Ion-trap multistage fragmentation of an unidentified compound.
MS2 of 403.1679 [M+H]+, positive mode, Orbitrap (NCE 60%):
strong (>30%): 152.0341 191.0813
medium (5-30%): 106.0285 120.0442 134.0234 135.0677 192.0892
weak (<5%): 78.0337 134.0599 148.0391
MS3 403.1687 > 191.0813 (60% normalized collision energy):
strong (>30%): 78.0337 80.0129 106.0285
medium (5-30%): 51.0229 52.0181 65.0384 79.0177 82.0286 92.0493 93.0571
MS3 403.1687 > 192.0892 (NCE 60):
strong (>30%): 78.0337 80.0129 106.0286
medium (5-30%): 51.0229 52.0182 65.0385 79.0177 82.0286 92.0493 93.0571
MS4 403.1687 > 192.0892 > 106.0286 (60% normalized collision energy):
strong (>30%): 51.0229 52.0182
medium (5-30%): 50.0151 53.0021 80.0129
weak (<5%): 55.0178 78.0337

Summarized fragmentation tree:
C21H27N2O4S+ -(C11H16O2S)-> C10H11N2O2+
C21H27N2O4S+ -(C11H15O2S)-> C10H12N2O2+ -(C4H8NO)-> C6H4NO+
- Neutral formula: C21H26N2O4S
- Structure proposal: Cc1c(C)c(C)c(S(=O)(=O)Nc2ccc3c(c2)C(=O)N(C)CCO3)c(C)c1C
